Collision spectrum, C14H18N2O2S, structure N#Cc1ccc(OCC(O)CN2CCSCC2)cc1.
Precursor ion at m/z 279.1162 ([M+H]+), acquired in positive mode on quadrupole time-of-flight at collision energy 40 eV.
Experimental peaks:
	86.007 | 8%
	87.027 | 7%
	88.023 | 50%
	88.077 | 6%
	96.082 | 9%
	102.035 | 27%
	103.055 | 6%
	104.051 | 17%
	114.038 | 62%
	116.054 | 100%
	130.066 | 14%
	132.045 | 24%
	142.069 | 43%
	144.085 | 7%
	158.061 | 7%
	205.098 | 10%
CCS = 171.8
